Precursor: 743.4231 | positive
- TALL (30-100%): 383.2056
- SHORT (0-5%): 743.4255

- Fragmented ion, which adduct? [2M+Na]+
- Which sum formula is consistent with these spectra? C19H28N4O3
- Assigned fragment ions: 383.2056 C19H28N4NaO3+
- MS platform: Bruker timsTOF Pro 2
- Energy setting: 20 eV
- Collision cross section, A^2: 256.9
